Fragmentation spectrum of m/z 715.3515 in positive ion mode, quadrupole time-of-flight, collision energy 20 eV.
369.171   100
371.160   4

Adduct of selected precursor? [2M+Na]+
Neutral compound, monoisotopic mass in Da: 346.1805
Deduce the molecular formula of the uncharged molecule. C18H23FN4O2
